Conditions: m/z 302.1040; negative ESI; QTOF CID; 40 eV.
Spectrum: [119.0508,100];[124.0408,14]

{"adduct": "[M-H]-", "neutral_mass": "303.1107", "precursor_ion": "C16H16NO5-", "fragments": "124.0408 C6H6NO2-, 119.0508 C8H7O-", "formula": "C16H17NO5", "groups": "carboxylic acid, amide, benzene ring, furan", "smiles": "Cc1cc(C(=O)NC(C)c2ccc(OCC(=O)O)cc2)co1"}
